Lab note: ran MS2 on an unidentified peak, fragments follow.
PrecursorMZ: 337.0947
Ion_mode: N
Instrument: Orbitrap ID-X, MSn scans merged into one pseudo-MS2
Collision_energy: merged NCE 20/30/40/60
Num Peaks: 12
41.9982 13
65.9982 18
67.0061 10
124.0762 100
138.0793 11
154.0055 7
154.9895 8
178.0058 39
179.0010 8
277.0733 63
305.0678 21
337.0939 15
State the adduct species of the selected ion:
[M-H]-
Monoisotopic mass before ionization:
338.1033
Annotated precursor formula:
C16H18ClN2O4-
Can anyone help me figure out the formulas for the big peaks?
305.0678 C15H14ClN2O3-, 277.0733 C14H14ClN2O2-, 178.0058 C9H5ClNO-, 124.0762 C7H10NO-, 65.9982 C3NO-
Peak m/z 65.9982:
C3NO-
Parent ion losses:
CH4O (methanol) to 305.0678
Are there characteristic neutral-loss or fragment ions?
41.9982 = cyanate
Composition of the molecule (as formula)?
C16H19ClN2O4
Sum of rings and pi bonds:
8
Groups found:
ester, amide, alcohol, methoxy, benzene ring, aryl chloride
Translate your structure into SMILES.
COC(=O)C1=NN(C(=O)c2cccc(Cl)c2)C(O)(C(C)(C)C)C1
